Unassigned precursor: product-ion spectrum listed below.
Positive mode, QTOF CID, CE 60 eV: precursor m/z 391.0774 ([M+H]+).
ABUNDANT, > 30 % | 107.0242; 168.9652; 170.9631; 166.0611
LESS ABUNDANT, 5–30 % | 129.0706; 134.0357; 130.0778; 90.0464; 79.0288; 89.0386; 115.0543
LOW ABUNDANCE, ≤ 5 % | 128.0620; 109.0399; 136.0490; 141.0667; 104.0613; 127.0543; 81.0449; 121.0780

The [M+H]+ assignment implies a neutral mass of 391.0774 - 1.0073 = 390.0701 Da.
Allowing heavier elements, C17H19BrN4O2 fits at +2.5 ppm (RDBE 10).
Sub-formulas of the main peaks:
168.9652 C7H6Br+, loss of C10H14N4O2
166.0611 C7H8N3O2+, loss of C10H12BrN
134.0357 C6H4N3O+, loss of C11H16BrNO
130.0778 C10H10+, loss of C7H10BrN4O2
129.0706 C10H9+, loss of C7H11BrN4O2
107.0242 C5H3N2O+, loss of C12H17BrN2O
90.0464 C7H6+, loss of C10H14BrN4O2
89.0386 C7H5+, loss of C10H15BrN4O2
79.0288 C4H3N2+, loss of C13H17BrN2O2
Output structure COCc1cc(NC(=O)N2CC(Cc3ccccc3Br)C2)ncn1, formula C17H19BrN4O2.
